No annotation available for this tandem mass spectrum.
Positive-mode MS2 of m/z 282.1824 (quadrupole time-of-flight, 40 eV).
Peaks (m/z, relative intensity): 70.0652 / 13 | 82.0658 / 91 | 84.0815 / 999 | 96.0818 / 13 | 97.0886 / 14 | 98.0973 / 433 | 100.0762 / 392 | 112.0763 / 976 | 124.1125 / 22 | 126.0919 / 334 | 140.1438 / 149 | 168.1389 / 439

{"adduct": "[M+H]+", "formula": "C14H23N3O3", "smiles": "COCc1noc(C(CC(C)C)N2CCCCC2=O)n1"}
